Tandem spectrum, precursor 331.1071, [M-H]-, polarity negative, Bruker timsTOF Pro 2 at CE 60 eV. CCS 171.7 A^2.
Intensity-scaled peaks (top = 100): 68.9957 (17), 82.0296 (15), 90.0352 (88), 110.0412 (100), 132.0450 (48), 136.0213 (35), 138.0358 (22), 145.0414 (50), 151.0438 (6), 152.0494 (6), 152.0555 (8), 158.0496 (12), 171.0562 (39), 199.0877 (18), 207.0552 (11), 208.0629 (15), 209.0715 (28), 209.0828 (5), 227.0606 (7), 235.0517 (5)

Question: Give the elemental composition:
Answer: C15H16F4N2O2
Question: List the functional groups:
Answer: amide, benzene ring, piperidine, trifluoromethyl, aryl fluoride
Question: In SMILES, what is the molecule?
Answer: O=C(c1cc(NC(C)=O)ccc1F)N1CCCC(C(F)(F)F)C1
